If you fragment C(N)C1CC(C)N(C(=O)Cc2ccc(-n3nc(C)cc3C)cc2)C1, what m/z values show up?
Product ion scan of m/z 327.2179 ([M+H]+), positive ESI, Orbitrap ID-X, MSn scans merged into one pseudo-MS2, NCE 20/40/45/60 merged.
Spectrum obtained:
peak_mz int
55.054 9
56.049 6
80.049 4
81.070 6
89.039 8
90.046 7
91.054 10
98.096 51
115.054 10
115.123 30
117.070 18
142.078 4
143.073 8
144.081 9
145.076 4
158.096 5
173.071 5
185.107 89
213.103 31
327.218 100
